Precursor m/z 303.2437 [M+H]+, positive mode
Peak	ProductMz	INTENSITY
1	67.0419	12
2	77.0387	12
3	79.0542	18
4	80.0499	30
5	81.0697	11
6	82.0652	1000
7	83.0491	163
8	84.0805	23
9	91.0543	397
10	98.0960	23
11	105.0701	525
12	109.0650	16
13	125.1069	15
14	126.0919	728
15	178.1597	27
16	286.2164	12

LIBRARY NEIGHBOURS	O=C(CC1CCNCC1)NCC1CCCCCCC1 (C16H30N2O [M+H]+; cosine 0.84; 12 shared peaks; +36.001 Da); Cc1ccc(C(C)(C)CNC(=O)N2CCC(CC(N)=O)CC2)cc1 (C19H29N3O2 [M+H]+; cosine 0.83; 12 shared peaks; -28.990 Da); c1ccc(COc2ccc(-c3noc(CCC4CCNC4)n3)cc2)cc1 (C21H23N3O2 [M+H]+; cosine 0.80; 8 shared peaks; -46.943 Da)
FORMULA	C19H30N2O
GROUPS	amide, secondary amine, benzene ring, piperidine
SMILES	CC(C)(C)C(Cc1ccccc1)NC(=O)CC1CCNCC1
INSTRUMENT	Bruker timsTOF Pro 2
COLLISION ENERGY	40 eV
CCS	174.9
